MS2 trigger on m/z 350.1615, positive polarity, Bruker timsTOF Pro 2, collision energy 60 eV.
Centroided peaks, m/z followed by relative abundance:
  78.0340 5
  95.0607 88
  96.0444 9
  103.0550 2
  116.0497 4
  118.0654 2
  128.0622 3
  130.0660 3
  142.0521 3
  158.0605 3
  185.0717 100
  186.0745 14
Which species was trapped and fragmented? [M+H]+. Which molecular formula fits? C19H19N5O2. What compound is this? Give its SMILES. Cn1ncc(C(=O)NCCC(=O)Nc2ccncc2)c1-c1ccccc1.
